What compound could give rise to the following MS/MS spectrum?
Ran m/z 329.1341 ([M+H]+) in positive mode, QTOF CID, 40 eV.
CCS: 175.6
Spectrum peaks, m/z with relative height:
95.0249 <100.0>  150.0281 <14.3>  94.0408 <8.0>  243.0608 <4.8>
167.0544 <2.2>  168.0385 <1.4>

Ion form [M+H]+; neutral M computed as 329.1341 - 1.0073 = 328.1268.
formula_candidates=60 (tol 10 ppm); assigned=C13H15F3N6O; error=+2.7 ppm; rdbe=8
Product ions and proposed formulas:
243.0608 C8H6F3N6+, loss of C5H10O
150.0281 C4H3F3N3+, loss of C9H13N3O
95.0249 C4H3N2O+, loss of C9H13F3N4
The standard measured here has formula C13H15F3N6O and structure O=C(NCc1nc(C(F)(F)F)n[nH]1)c1ccnn1C1CCCC1.
